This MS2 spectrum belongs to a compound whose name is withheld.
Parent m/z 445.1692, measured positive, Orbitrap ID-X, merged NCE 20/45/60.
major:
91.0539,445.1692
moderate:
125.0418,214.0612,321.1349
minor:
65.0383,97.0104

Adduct [M+H]+ -> M = 445.1692 - 1.0073 = 444.1619 Da
113 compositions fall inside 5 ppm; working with C25H24N4O2S (-0.2 ppm; RDBE 16).
Candidate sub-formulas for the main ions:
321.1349 C18H17N4O2+, loss of C7H8S
214.0612 C11H8N3O2+, loss of C14H17NS
125.0418 C7H9S+, loss of C18H16N4O2
97.0104 C5H5S+, loss of C20H20N4O2
91.0539 C7H7+, loss of C18H18N4O2S; benzyl/tropylium
Substructures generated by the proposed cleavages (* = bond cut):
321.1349 *NC(=O)c1ccc2c(c1)nc1n2CCN(Cc2ccccc2)C1=O
214.0612 *C(=O)c1ccc2c(c1)nc1n2CCN(*)C1=O
125.0418 *C(CC)c1cccs1
97.0104 *C(*)c1cccs1
Spectrum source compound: CCC(NC(=O)c1ccc2c(c1)nc1n2CCN(Cc2ccccc2)C1=O)c1cccs1, C25H24N4O2S.
Why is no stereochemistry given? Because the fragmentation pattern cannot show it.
